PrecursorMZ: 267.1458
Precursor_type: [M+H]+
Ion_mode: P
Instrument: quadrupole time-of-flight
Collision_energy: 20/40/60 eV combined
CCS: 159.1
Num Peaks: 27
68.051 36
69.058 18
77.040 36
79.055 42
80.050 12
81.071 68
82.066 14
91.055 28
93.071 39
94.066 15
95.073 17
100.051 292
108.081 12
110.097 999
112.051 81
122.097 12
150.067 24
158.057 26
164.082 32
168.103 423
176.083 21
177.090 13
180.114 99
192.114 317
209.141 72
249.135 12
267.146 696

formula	C12H18N4O3
smiles	Cn1c(C2C(C3CC3)CCN2C(=O)CO)n[nH]c1=O
name	3-[3-cyclopropyl-1-(2-hydroxyacetyl)pyrrolidin-2-yl]-4-methyl-4,5-dihydro-1H-1,2,4-triazol-5-one
